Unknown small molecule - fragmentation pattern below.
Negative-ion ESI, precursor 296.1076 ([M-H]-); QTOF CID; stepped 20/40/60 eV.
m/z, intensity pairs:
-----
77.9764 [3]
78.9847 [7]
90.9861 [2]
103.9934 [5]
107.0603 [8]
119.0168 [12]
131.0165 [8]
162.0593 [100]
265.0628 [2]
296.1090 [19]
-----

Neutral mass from [M-H]-: 296.1076 + 1.0073 = 297.1149 Da.
Got 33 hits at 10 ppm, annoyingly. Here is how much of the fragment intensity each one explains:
C13H19N3O3S +0.6 ppm, 100%
C10H20FN3O4S -3.3 ppm, 99%
C8H20ClN7OS +3.4 ppm, 100%
C11H24NO4PS -5.0 ppm, 99%
C12H24ClNO3S -5.6 ppm, 99%
Rather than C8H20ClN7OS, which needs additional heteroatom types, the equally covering C13H19N3O3S is selected (+0.6 ppm, RDBE 6).
Diagnostic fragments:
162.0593 C6H12NO2S-, loss of C7H6N2O
131.0165 C5H7O2S-, loss of C8H11N3O
119.0168 C4H7O2S-, loss of C9H11N3O
107.0603 C6H7N2-, loss of C7H11NO3S
78.9847 CH3O2S-, loss of C12H15N3O
Fragment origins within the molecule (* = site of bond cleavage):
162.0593 *CC1CS(=O)(=O)CCN1C
107.0603 *Nc1cccnc1C
Pretty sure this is Cc1ncccc1NC(=O)CC1CS(=O)(=O)CCN1C - formula checks out as C13H19N3O3S.
